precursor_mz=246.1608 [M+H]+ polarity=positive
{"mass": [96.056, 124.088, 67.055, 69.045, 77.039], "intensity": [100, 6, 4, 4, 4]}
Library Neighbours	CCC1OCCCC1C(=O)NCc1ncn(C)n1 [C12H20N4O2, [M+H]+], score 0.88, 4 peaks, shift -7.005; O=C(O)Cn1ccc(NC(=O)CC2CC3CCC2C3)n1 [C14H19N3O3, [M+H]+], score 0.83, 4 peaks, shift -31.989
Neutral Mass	245.1528
Formula	C14H19N3O
Fragments	124.088 C6H10N3+, 96.056 C4H6N3+, 77.039 C6H5+, 69.045 C3H5N2+, 67.055 C5H7+
Smiles	O=C(C1CC2(CCC2)C1)N1CCCn2nccc21
Instrument	Bruker timsTOF Pro 2
Collision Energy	60 eV
Ccs	161.6
